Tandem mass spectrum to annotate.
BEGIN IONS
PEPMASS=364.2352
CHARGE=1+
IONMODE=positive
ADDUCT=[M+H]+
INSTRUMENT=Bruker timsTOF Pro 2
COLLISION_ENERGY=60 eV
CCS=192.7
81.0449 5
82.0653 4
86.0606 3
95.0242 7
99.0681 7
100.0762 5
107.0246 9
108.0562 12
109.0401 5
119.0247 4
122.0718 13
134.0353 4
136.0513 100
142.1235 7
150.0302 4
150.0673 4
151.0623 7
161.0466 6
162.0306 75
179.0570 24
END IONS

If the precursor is [M+H]+, then M = 364.2352 - 1.0073 = 363.2279 Da.
Against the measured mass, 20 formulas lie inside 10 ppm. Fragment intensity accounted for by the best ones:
C15H30FN5O4 -0.7 ppm, 82%
C18H29N5O3 +2.4 ppm, 100%
C15H31ClFN7 -9.4 ppm, 82%
The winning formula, C18H29N5O3, shows a +2.4 ppm deviation and RDBE 7.
How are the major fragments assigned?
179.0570 C7H7N4O2+, loss of C11H23NO
162.0306 C7H4N3O2+, loss of C11H26N2O
161.0466 C7H5N4O+, loss of C11H25NO2
151.0623 C6H7N4O+, loss of C12H23NO2
150.0302 C6H4N3O2+, loss of C12H26N2O
142.1235 C8H16NO+, loss of C10H14N4O2
100.0762 C5H10NO+, loss of C13H20N4O2; methylene-morpholinium
86.0606 C4H8NO+, loss of C14H22N4O2
82.0653 C5H8N+, loss of C13H22N4O3
Bond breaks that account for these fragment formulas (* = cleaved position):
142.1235 *CN1CCOC(C(C)C)C1
100.0762 *CN1CCOC(*)C1
86.0606 *C1CN(*)CCO1
Structure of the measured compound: 3-butyl-7-methyl-8-{[2-(propan-2-yl)morpholin-4-yl]methyl}-2,3,6,7-tetrahydro-1H-purine-2,6-dione, C18H29N5O3, CCCCn1c(=O)[nH]c(=O)c2c1nc(CN1CCOC(C(C)C)C1)n2C.
